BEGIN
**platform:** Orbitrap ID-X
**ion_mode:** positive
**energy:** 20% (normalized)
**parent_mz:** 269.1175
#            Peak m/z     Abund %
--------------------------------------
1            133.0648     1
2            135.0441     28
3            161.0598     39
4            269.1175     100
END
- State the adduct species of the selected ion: [M+H]+
- Neutral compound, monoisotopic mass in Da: 268.1099
- Neutral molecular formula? C17H16O3
- What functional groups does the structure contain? ketone; methoxy; benzene ring
- Structure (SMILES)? COc1ccc(C=CC(=O)c2ccc(OC)cc2)cc1
- Common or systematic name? 4,4'-Dimethoxychalcone
